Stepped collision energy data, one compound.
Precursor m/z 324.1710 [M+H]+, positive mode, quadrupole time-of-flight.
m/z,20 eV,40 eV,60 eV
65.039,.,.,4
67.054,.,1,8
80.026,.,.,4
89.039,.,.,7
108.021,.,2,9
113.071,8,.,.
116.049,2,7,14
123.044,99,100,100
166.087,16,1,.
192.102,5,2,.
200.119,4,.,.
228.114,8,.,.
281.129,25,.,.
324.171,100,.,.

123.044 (C7H7O2+) becomes the base peak at high energy, while 324.171 (C19H22N3O2+) holds that role at low energy.
fragments	281.129 C17H17N2O2+; 166.087 C9H12NO2+; 123.044 C7H7O2+; 116.049 C8H6N+
formula	C19H21N3O2
name	4-{[4-(5-ethylfuran-2-carbonyl)piperazin-1-yl]methyl}benzonitrile
smiles	CCc1ccc(C(=O)N2CCN(Cc3ccc(C#N)cc3)CC2)o1
